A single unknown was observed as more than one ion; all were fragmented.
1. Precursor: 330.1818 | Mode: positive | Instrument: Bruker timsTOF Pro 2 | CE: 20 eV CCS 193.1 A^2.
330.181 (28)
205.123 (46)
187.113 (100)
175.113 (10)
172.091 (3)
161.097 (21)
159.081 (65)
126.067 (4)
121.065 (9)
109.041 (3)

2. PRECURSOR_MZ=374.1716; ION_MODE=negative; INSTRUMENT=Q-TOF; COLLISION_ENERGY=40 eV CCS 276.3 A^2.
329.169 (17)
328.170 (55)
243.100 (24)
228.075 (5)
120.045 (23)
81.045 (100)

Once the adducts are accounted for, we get 329.1745 from 330.1818 as [M+H]+, 329.1734 from 374.1716 as [M+HCOO]-.
1. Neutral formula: C18H23N3O3
2. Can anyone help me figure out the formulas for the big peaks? from the [M+H]+ precursor, 205.123 C13H17O2+; 187.113 C13H15O+; 175.113 C12H15O+; 161.097 C11H13O+; 159.081 C11H11O+
3. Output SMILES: COc1ccc(C(NC(=O)c2cn[nH]c2C)C2CCOCC2)cc1
